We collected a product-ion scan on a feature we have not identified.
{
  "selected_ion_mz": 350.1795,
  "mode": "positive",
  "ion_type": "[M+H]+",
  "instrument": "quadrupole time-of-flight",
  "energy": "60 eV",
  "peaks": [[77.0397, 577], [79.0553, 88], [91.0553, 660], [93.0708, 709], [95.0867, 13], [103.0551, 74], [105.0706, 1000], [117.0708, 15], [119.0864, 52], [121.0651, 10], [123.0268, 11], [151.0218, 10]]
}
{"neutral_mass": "349.1712", "precursor_ion": "C19H28NO3S+", "fragments": "105.0706 C8H9+, 93.0708 C7H9+, 91.0553 C7H7+", "diagnostic_ions": "91.0553 = benzyl/tropylium; 77.0397 = phenyl", "formula": "C19H27NO3S", "rdbe": "7", "groups": "amide; sulfone; benzene ring", "smiles": "Cc1ccccc1CC(C)(C)NC(=O)C1CC12CCS(=O)(=O)CC2", "name": "N-[2-methyl-1-(2-methylphenyl)propan-2-yl]-6,6-dioxo-6lambda6-thiaspiro[2.5]octane-1-carboxamide"}
